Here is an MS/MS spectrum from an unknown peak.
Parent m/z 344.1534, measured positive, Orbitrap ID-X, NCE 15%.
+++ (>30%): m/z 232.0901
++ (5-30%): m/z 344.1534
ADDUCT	[M+H]+
PRECURSOR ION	C17H22N5OS+
FRAGMENTS	232.0901 C12H14N3S+
FORMULA	C17H21N5OS
SMILES	CC(C)c1noc(CN2CCN(c3nsc4ccccc34)CC2)n1
